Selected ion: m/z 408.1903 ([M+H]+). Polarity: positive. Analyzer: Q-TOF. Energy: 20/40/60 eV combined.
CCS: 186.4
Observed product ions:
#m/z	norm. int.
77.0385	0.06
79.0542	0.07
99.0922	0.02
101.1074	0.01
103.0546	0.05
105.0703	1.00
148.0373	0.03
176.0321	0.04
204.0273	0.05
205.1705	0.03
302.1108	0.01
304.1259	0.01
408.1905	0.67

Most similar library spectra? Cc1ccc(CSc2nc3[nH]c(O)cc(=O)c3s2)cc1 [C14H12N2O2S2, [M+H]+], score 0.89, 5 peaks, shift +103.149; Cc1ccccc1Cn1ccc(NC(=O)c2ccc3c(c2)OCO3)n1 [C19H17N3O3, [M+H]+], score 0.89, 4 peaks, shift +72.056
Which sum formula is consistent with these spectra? C21H24F3N3O2
Main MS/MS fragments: 105.0703 C8H9+; 79.0542 C6H7+; 77.0385 C6H5+
Are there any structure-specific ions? 77.0385 = phenyl
How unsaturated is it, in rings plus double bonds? 10
Suggested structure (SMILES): Cc1ccc(CN2CCCN(C(=O)Cn3cccc(C(F)(F)F)c3=O)CC2)cc1
